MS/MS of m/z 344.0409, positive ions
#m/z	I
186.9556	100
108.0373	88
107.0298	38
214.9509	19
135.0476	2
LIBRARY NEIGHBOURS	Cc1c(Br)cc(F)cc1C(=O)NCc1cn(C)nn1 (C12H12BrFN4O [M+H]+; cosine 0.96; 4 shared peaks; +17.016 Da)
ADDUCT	[M+H]+
FORMULA	C13H15BrFN3O2
SMILES	C(=O)(c1cc(F)cc(Br)c1C)N1CC(NC(=O)NC)C1
INSTRUMENT	Bruker timsTOF Pro 2
COLLISION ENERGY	60 eV
CCS	168.4
